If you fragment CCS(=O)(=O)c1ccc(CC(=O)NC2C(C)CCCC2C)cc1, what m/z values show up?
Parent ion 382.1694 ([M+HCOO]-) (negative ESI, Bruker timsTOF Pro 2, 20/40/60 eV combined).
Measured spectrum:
mz,intensity
90.0476,35
106.0435,25
154.0093,569
183.0485,535
243.1615,21
336.1640,999
